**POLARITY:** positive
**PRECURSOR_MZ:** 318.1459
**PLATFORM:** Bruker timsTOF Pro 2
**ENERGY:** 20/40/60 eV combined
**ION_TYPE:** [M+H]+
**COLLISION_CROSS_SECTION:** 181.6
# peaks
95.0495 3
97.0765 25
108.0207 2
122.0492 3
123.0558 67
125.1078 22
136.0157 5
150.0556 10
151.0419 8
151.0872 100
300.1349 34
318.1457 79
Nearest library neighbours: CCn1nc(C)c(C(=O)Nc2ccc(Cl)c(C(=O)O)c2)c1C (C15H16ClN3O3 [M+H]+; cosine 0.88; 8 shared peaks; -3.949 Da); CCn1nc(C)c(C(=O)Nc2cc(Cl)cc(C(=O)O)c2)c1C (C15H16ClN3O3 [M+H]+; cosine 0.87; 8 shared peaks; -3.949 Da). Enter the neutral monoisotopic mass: 317.1376. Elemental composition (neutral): C16H19N3O4. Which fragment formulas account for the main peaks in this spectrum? 300.1349 C16H18N3O3+; 151.0872 C8H11N2O+; 150.0556 C8H8NO2+; 125.1078 C7H13N2+; 123.0558 C6H7N2O+; 97.0765 C5H9N2+. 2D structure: O=C(Nc1ccc(C(=O)O)c(OC)c1)c1c(C)nn(CC)c1C.
